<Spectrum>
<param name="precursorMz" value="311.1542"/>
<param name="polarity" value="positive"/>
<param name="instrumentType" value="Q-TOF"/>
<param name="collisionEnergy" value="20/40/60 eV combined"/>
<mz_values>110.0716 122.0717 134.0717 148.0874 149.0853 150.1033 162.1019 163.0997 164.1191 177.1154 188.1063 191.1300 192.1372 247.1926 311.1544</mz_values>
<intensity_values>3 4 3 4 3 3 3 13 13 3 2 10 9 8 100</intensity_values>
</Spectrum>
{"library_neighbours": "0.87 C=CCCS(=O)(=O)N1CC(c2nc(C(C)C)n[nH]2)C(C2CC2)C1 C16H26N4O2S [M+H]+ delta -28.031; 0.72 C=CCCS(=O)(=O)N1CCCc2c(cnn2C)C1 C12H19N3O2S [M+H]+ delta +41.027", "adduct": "[M+H]+", "formula": "C14H22N4O2S", "fragments": "191.1300 C10H15N4+, 164.1191 C9H14N3+, 150.1033 C8H12N3+, 148.0874 C8H10N3+, 122.0717 C6H8N3+", "smiles": "Cc1n[nH]c(C2CN(S(=O)(=O)C3(C)CC3)CC2C2CC2)n1"}
